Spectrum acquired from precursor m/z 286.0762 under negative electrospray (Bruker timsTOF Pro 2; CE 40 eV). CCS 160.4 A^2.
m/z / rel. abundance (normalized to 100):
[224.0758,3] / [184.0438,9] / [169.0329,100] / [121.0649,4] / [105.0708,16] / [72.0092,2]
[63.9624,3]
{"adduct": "[M-H]-", "neutral_mass": "287.0827", "fragments": "224.0758 C11H14NO2S-, 184.0438 C8H10NO2S-, 169.0329 C8H9O2S-, 105.0708 C8H9-", "formula": "C12H17NO5S", "groups": "carboxylic acid, alcohol, sulfonamide, benzene ring", "smiles": "CCc1ccccc1S(=O)(=O)NC(C(=O)O)C(C)O", "name": "(2S,3S)-2-(2-ethylbenzenesulfonamido)-3-hydroxybutanoic acid"}
